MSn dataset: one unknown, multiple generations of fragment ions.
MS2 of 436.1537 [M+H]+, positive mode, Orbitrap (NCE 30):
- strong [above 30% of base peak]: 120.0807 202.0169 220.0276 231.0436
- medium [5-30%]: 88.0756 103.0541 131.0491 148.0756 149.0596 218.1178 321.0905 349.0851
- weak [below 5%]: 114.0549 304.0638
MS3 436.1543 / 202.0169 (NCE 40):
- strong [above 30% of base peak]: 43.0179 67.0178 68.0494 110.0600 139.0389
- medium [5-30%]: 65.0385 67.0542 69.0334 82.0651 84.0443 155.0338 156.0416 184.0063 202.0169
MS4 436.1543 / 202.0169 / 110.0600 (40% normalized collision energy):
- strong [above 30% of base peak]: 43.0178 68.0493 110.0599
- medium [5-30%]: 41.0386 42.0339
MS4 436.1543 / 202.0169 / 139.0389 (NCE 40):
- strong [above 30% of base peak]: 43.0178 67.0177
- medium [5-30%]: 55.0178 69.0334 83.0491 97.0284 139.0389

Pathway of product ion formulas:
C20H26N3O6S+, minus C13H18N2O2 gives C7H8NO4S+, minus CO3S gives C6H8NO+
Suggest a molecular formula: C20H25N3O6S
Report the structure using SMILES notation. Cc1oc(C)c(S(N)(=O)=O)c1C(=O)NCC(C(=O)N1CCOCC1)c1ccccc1
